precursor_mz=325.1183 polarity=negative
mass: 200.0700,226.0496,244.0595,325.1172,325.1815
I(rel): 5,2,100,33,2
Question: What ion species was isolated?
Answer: [M-H]-
Question: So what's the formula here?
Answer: C18H18N2O4
Question: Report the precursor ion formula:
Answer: C18H17N2O4-
Question: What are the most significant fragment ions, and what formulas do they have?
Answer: 200.0700 C12H10NO2-
Question: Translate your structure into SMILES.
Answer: CC(C)CNC(=O)c1ccc2c(c1)C(=O)N(Cc1ccco1)C2=O
Question: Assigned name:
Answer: 2-(2-furylmethyl)-N-isobutyl-1,3-dioxo-5-isoindolinecarboxamide
Question: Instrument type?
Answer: Orbitrap ID-X
Question: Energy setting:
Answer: NCE 20
